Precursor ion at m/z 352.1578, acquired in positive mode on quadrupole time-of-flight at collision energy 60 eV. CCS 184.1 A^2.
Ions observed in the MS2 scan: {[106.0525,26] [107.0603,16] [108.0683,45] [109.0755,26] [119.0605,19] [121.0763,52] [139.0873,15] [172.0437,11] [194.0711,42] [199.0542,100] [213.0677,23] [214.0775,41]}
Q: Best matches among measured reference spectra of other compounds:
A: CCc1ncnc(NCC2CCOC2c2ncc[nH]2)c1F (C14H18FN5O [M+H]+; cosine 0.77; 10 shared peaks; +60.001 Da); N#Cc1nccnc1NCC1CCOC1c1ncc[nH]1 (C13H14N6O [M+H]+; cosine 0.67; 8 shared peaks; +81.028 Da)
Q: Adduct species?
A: [M+H]+
Q: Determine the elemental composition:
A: C19H18FN5O
Q: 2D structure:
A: c1cnc(C2OCCC2CNc2c(C#N)cnc3c(C)cc(F)cc23)[nH]1
Q: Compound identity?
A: 6-fluoro-4-({[(2R,3S)-2-(1H-imidazol-2-yl)oxolan-3-yl]methyl}amino)-8-methylquinoline-3-carbonitrile
